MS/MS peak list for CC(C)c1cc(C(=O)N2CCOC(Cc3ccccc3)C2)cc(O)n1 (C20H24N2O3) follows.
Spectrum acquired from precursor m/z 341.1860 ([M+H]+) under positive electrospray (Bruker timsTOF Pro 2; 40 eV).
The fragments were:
```
m=67.054 i=8
m=91.054 i=29
m=93.070 i=19
m=95.050 i=6
m=108.081 i=8
m=115.054 i=7
m=117.070 i=39
m=136.076 i=47
m=138.091 i=15
m=151.100 i=7
m=164.071 i=100
m=182.082 i=12
m=193.097 i=14
m=207.113 i=9
m=208.097 i=14
m=341.186 i=65
```
CCS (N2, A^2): 180.9
